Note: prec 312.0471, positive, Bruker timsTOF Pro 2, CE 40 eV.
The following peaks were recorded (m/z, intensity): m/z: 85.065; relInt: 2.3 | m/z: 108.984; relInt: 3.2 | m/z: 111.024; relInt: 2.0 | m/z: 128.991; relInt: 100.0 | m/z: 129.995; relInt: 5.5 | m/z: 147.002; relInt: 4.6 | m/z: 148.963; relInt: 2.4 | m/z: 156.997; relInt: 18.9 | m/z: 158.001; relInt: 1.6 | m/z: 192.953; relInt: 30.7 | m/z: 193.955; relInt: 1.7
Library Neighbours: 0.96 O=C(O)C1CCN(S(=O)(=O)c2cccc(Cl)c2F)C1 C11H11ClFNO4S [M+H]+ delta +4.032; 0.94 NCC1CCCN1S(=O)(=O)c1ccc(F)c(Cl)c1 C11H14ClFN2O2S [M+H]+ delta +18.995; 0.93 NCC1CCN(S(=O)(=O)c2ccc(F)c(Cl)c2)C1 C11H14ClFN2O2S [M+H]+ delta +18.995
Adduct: [M+H]+
Candidate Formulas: C11H15ClFNO4S (+1.2 ppm), C9H11F2N3O5S (+3.5 ppm), C8H12F2N5O2PS (-6.2 ppm); 74 CHNOPSFCl formulas within 10 ppm
Formula: C11H15ClFNO4S
Precursor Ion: C11H16ClFNO4S+
Smiles: CC(CO)(CO)CNS(=O)(=O)c1cc(F)cc(Cl)c1
